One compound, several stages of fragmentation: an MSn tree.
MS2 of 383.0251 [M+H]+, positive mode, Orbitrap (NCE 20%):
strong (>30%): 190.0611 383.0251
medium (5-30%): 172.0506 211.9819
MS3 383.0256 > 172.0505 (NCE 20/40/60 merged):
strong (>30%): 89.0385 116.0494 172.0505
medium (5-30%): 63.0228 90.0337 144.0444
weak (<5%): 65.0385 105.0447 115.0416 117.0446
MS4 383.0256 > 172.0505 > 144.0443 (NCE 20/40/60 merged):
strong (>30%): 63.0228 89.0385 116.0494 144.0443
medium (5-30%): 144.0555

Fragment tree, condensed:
C16H12BrN6O+ -(C7H6BrN3)-> C9H6N3O+ -(N2)-> C9H6NO+
1. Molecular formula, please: C16H11BrN6O
2. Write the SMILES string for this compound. O=C(Nc1n[nH]c2cc(Br)ccc12)c1cc(-c2cccnc2)n[nH]1
